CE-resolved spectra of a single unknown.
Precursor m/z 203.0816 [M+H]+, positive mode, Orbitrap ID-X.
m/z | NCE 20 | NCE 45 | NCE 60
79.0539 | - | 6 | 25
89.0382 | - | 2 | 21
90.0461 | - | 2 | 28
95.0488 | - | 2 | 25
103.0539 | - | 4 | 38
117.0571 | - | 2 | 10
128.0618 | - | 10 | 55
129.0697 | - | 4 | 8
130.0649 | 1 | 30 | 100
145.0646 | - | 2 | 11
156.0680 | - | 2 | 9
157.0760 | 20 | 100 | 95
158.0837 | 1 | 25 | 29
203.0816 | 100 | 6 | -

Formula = C11H10N2O2
Smiles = O=C(O)Cc1ccc(-n2cccn2)cc1
